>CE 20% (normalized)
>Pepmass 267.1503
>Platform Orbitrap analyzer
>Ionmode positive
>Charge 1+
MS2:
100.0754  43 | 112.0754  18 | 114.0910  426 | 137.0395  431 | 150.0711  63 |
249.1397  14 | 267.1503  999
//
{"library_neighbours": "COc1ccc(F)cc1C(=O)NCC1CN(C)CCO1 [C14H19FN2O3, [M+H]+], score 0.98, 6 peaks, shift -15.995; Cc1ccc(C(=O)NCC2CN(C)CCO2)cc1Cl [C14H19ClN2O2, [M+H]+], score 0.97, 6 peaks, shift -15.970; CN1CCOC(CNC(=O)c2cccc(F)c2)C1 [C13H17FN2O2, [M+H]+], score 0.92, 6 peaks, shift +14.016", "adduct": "[M+H]+", "candidate_formulas": "C14H19FN2O2 (-0.1 ppm), C7H19FN8S (-2.7 ppm), C16H23ClO (-2.7 ppm), C11H20F2N2O3 (-4.4 ppm); 7 CHNOPSFCl formulas within 5 ppm", "formula": "C14H19FN2O2", "fragments": "150.0711 C9H9FN+, 137.0395 C8H6FO+, 114.0910 C6H12NO+, 100.0754 C5H10NO+", "smiles": "Cc1cc(C(=O)NCC2CN(C)CCO2)ccc1F"}
